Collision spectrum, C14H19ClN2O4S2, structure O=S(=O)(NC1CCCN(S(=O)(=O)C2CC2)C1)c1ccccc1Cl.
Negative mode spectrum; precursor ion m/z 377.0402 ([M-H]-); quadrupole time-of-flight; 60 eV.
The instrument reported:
abundant, 30-100%: m/z 77.966, 105.001, 120.012, 126.011, 189.973
less abundant, 5-30%: m/z 63.963, 79.981, 90.035, 120.997
low abundance, 0-5%: m/z 64.971, 110.998, 118.028, 126.993, 153.995, 163.055, 174.961, 206.028, 273.051
Collision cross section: 177.0
